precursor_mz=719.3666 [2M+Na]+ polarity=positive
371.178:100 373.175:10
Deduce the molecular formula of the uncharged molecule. C16H29FN2O3S. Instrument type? Bruker timsTOF Pro 2. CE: 60 eV. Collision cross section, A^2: 259.8.
